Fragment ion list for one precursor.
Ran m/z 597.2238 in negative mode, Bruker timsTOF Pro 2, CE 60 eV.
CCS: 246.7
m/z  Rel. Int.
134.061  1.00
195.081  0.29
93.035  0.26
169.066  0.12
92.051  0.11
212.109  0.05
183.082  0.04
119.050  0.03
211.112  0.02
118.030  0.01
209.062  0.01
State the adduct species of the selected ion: [2M-H]-
Elemental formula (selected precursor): C34H33N2O8-
Formula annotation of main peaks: 212.109 C14H14NO-, 195.081 C14H11O-, 169.066 C12H9O-, 134.061 C8H8NO-, 93.035 C6H5O-
Molecular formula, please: C17H17NO4
Sum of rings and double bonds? 10
Q: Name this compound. 2-{[1-(2-phenoxyphenyl)ethyl]carbamoyl}acetic acid
Structure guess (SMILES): CC(NC(=O)CC(=O)O)c1ccccc1Oc1ccccc1
